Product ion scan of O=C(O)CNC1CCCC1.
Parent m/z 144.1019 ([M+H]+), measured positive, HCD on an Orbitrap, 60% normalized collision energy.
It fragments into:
strong (>30%): 41.038 [C3H5+] 69.070 [C5H9+]
weak (<5%): 67.054 [C5H7+]
